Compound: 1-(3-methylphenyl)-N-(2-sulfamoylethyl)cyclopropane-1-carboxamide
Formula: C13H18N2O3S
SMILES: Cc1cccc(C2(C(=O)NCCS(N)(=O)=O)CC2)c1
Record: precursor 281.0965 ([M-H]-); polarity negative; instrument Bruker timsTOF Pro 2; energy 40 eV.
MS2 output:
79.982 (100, H2NO2S-), 93.998 (41, CH4NO2S-), 78.974 (32, HNO2S-), 61.972 (18, NOS-), 63.964 (13, O2S-), 105.997 (3, C2H4NO2S-)
CCS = 167.9
